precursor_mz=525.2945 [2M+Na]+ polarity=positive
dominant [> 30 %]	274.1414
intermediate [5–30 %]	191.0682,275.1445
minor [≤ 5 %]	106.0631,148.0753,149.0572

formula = C14H21NO3
groups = carboxylic acid, amide, piperidine
smiles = O=C(O)CC1CCCCN1C(=O)CC1C=CCC1
name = 2-{1-[2-(cyclopent-2-en-1-yl)acetyl]piperidin-2-yl}acetic acid
instrument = Bruker timsTOF Pro 2
collision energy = 20/40/60 eV combined
ccs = 225.7
